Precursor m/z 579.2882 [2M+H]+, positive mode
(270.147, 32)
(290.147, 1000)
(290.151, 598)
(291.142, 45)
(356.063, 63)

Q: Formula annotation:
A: C13H18F3N3O
Q: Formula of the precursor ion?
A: C26H37F6N6O2+
Q: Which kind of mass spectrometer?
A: Bruker timsTOF Pro 2
Q: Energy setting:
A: 20 eV
Q: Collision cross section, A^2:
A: 220.7
